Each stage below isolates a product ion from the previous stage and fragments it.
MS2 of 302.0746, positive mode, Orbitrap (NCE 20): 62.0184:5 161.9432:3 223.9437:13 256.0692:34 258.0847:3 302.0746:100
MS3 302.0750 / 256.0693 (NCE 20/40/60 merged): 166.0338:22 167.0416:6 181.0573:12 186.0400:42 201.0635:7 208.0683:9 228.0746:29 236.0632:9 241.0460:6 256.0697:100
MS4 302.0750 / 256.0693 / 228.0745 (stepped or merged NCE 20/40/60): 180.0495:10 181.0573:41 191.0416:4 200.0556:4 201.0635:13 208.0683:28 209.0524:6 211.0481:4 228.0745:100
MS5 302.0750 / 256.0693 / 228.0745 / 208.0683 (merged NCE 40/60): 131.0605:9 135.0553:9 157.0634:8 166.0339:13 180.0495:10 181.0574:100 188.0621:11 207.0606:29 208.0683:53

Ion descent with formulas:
C12H11F3N3O3+, minus CH2O2 gives C11H9F3N3O+, minus CO gives C10H9F3N3+, minus FH gives C10H8F2N3+
- Which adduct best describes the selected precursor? [M+H]+
- What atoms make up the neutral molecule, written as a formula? C12H10F3N3O3
- Can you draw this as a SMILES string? CC(NC(=O)c1ccn2cc(C(F)(F)F)nc2c1)C(=O)O
